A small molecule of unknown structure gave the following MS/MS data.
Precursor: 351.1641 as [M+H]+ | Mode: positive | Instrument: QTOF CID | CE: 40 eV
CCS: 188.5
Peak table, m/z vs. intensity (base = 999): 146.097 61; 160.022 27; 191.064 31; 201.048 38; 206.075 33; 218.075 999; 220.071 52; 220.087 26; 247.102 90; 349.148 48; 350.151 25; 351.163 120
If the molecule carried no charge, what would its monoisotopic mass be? 350.1565. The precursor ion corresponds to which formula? C20H23N4S+. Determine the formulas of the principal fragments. 247.102 C12H15N4S+; 218.075 C11H12N3S+; 206.075 C10H12N3S+; 201.048 C11H9N2S+; 146.097 C10H12N+. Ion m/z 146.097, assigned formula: C10H12N+. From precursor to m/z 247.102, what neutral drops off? C8H8. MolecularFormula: C20H22N4S. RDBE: 12. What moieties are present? tertiary amine, benzene ring, thiophene, pyrimidine. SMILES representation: Nc1nc(CN2CCc3ccccc3C2)nc2sc3c(c12)CCCC3.
